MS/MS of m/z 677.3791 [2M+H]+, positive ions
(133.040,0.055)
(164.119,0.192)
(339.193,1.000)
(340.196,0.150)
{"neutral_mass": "338.1855", "formula": "C18H22N6O", "fragments": "339.193 C18H23N6O+, 164.119 C9H14N3+, 133.040 C7H5N2O+", "groups": "amide; nitrile", "smiles": "CC1c2nnc(C3CCCC3)n2CCN1C(=O)c1cc(C#N)cn1C", "instrument": "Bruker timsTOF Pro 2", "collision_energy": "60 eV", "ccs": "250.1"}
